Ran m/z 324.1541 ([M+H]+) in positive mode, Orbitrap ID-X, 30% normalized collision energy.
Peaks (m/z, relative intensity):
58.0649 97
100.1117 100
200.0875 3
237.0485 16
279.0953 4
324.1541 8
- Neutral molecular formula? C19H21N3S
- Functional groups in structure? tertiary amine, aniline nitrogen, nitrile, benzene ring
- Structure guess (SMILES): CC(CN(C)C)CN1c2ccccc2Sc2ccc(C#N)cc21
- What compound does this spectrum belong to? Cyamemazine
